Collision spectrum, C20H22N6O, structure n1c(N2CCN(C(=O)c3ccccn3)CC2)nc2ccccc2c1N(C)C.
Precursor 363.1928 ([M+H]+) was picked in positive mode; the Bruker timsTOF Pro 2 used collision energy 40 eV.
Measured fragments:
m/z;Height
215.1298;100
363.1932;48
149.0715;41
78.0339;17
106.0289;16
345.1826;13
